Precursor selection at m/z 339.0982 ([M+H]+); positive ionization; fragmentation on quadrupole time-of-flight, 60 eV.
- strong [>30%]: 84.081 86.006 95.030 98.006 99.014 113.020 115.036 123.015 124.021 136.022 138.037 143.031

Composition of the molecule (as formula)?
C16H16F2N2O2S
Ion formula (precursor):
C16H17F2N2O2S+
Annotated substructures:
amide; benzene ring; piperidine; thiazole; aryl fluoride
Write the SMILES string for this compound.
c1cnc(C2CCCCN2C(=O)COc2ccc(F)cc2F)s1
